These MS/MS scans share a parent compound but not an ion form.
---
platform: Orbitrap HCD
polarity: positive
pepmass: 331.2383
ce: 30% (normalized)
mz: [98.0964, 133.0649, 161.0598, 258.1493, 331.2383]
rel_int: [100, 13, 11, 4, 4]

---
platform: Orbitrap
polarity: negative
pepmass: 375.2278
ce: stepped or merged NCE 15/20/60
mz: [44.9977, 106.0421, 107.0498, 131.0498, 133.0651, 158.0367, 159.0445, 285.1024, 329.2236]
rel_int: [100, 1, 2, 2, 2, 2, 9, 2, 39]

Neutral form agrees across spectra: 330.2310 from 331.2383 as [M+H]+; 330.2296 from 375.2278 as [M+HCOO]-.
- Which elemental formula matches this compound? C20H30N2O2
- Which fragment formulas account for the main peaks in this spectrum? from the [M+HCOO]- precursor, 329.2236 C20H29N2O2-, 159.0445 C10H7O2-
- SMILES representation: CCN(CC)CC1CCN(C(=O)C2CC2c2cccc(O)c2)CC1
